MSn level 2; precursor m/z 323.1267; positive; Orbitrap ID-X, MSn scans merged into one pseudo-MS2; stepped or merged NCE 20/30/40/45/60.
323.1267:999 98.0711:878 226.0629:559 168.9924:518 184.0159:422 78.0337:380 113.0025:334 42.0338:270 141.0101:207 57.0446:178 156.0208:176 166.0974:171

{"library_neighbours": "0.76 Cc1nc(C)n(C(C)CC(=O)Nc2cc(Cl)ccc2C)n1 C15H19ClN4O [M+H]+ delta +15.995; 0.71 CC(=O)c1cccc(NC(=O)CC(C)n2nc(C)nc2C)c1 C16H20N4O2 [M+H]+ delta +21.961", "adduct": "[M+H]+", "candidate_formulas": "C15H19ClN4O2 (-0.7 ppm), C15H27ClOS2 (+0.7 ppm), C21H19FS (+0.8 ppm), C7H21Cl2FN8O (-1.6 ppm); 31 CHNOPSFCl formulas within 5 ppm", "formula": "C15H19ClN4O2", "smiles": "COc1ccc(Cl)cc1NC(=O)C(C)Cn1nc(C)nc1C", "name": "N-(5-chloro-2-methoxyphenyl)-3-(3,5-dimethyl-1H-1,2,4-triazol-1-yl)-2-methylpropanamide"}
